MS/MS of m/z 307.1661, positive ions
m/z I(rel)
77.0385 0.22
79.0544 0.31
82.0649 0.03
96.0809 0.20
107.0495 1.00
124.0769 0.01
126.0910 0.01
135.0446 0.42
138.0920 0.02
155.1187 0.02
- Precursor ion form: [M+H]+
- Monoisotopic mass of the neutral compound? 306.1580
- Which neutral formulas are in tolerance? C19H21F3 (-2.3 ppm), C16H22N2O4 (+2.8 ppm), C11H22F4N2O3 (+7.1 ppm), C16H23ClN4 (-7.5 ppm), C11H20F2N6O2 (-9.0 ppm); 25 CHNOPSFCl formulas within 10 ppm
- Neutral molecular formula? C16H22N2O4
- Major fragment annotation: 135.0446 C8H7O2+; 107.0495 C7H7O+; 96.0809 C6H10N+; 79.0544 C6H7+; 77.0385 C6H5+
- Which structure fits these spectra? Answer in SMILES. CNC(=O)CC1(O)CCCN(C(=O)c2ccoc2C2CC2)C1
- Instrument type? Bruker timsTOF Pro 2
- Energy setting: 40 eV
- CCS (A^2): 169.8
